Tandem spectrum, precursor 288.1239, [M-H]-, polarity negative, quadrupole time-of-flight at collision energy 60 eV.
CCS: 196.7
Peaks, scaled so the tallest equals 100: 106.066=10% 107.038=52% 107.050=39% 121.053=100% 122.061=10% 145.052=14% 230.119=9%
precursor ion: C16H18NO4-
formula: C16H19NO4
rdbe: 8
groups: carboxylic acid; amide; benzene ring
smiles: Cc1cc(OCC(=O)O)ccc1NC(=O)CC1C=CCC1
